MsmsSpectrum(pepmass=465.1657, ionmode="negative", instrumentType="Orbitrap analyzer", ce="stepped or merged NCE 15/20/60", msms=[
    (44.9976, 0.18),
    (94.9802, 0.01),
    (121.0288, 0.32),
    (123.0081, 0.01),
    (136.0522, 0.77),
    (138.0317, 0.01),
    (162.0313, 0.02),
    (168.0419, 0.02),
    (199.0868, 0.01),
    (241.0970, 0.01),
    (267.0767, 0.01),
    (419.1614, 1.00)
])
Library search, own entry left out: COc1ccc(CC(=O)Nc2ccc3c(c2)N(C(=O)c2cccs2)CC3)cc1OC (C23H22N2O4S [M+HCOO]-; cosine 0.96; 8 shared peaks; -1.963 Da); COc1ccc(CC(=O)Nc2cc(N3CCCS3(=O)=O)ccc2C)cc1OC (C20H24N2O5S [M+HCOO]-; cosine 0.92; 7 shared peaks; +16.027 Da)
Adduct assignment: [M+HCOO]-
Candidate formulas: C16H34ClO8P (-1.2 ppm), C24H24N2O5 (-2.4 ppm), C20H20N8O3 (+4.0 ppm); 88 CHNOPSFCl formulas within 5 ppm
Formula: C24H24N2O5
Which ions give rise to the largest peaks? 136.0522 C8H8O2-; 121.0288 C7H5O2-
Q: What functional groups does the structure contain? amide, methoxy, benzene ring, furan
Structural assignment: COc1ccc(CC(=O)Nc2ccc3c(c2)CN(C(=O)c2ccco2)CC3)cc1OC
